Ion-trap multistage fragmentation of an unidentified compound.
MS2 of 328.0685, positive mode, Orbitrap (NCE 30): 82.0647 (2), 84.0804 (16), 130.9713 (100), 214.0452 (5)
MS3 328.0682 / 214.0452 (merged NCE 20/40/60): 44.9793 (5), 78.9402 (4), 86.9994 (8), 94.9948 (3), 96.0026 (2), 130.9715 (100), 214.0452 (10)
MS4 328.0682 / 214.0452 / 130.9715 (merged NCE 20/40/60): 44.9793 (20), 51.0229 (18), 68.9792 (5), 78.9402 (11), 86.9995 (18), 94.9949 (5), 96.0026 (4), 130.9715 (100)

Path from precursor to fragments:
C14H16ClFN3OS+, minus C4H3FN2O gives C10H13ClNS+, minus C5H9N gives C5H4ClS+
{"adduct": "[M+H]+", "formula": "C14H15ClFN3OS", "smiles": "Fc1cnc(OC2CCN(Cc3ccc(Cl)s3)CC2)nc1"}
